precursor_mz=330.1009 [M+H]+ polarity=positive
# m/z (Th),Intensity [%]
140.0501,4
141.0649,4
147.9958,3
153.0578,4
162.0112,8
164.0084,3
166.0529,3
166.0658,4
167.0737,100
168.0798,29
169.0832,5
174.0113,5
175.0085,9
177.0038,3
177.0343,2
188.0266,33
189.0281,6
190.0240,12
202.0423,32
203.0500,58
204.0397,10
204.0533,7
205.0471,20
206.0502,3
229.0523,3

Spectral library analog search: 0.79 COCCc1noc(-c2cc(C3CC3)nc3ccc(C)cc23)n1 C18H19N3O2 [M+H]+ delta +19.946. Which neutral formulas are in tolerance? C10H16ClN9S (-0.5 ppm), C17H16ClN3O2 (+1.6 ppm), C7H16F5N5O2S (-2.6 ppm), C18H19NOS2 (+8.6 ppm); 61 CHNOPSFCl formulas within 10 ppm. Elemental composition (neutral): C17H16ClN3O2. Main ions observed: 202.0423 C12H9ClN+; 188.0266 C11H7ClN+; 174.0113 C10H5ClN+; 167.0737 C12H9N+; 166.0658 C12H8N+; 162.0112 C9H5ClN+; 153.0578 C11H7N+; 140.0501 C10H6N+. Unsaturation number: 11. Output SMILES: COCCc1noc(-c2cc(C3CC3)nc3ccc(Cl)cc23)n1. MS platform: Bruker timsTOF Pro 2. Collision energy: 60 eV. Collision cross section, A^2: 180.5.
